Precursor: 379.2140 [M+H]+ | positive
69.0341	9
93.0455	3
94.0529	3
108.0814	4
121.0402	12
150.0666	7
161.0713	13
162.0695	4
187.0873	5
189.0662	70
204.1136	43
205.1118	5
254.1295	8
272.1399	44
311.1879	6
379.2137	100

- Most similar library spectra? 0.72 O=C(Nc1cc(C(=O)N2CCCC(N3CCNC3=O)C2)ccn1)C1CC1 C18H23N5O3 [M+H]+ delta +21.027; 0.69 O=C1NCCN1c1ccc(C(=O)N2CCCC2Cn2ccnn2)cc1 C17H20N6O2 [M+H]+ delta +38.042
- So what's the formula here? C22H26N4O2
- Detected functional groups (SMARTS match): amide, aniline nitrogen, benzene ring, pyridine, piperidine
- Proposed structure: Cc1cccc(NC2CCN(C(=O)c3ccnc(NC(=O)C4CC4)c3)CC2)c1
- Which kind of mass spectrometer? Bruker timsTOF Pro 2
- Energy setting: 20/40/60 eV combined
- CCS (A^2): 190.8
